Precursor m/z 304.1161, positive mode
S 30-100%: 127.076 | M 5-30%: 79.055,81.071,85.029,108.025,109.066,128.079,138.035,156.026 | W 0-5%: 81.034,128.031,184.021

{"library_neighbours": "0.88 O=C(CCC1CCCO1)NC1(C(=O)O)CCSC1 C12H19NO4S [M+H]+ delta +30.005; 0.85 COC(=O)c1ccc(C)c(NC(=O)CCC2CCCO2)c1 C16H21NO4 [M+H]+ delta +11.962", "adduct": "[M+H]+", "formula": "C14H16F3NO3", "precursor_ion": "C14H17F3NO3+", "groups": "amide, benzene ring, aryl fluoride", "smiles": "c1c(F)ccc(NC(=O)CCC2CCCO2)c1OC(F)F", "instrument": "Bruker timsTOF Pro 2", "collision_energy": "stepped 20/40/60 eV", "ccs": "163.3"}
